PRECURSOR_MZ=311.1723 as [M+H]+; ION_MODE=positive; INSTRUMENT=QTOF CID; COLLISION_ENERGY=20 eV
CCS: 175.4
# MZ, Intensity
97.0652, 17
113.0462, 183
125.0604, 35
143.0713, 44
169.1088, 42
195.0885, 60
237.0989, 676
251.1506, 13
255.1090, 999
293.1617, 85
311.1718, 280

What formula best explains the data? C14H22N4O4
What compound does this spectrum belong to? 2-[3-(1-tert-butyl-1H-1,2,4-triazole-3-amido)oxan-3-yl]acetic acid
Structure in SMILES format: OC(=O)CC1(NC(=O)c2ncn(C(C)(C)C)n2)CCCOC1
